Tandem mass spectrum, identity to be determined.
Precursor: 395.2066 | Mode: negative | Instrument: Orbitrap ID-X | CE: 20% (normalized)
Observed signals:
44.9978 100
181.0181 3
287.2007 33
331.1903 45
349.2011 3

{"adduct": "[M+HCOO]-", "neutral_mass": "350.2093", "precursor_ion": "C21H31O7-", "fragments": "331.1903 C20H27O4-, 287.2007 C19H27O2-, 44.9978 CHO2-", "formula": "C20H30O5", "rdbe": "6", "class": "Organoheterocyclic compounds > Lactones > Gamma butyrolactones", "np_class": "Terpenoids / Diterpenoids / Labdane diterpenoids", "groups": "lactone; alcohol", "name": "Andrographolide", "smiles": "C=C1CCC2C(C)(CO)C(O)CCC2(C)C1CC=C1C(=O)OCC1O"}
